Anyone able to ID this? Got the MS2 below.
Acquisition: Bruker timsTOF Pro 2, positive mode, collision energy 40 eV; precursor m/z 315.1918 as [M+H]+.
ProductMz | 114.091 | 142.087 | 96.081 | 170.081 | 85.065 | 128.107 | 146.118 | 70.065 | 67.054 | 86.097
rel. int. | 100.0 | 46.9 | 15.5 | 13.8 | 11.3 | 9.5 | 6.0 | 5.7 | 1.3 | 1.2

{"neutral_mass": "314.1842", "precursor_ion": "C15H27N2O5+", "fragments": "142.087 C7H12NO2+, 114.091 C6H12NO+, 96.081 C6H10N+", "formula": "C15H26N2O5", "rdbe": "4", "groups": "amide, lactam, alcohol, methoxy, piperidine", "smiles": "COCC1(O)CCN(C(=O)CN2CCCCC(O)C2=O)CC1"}
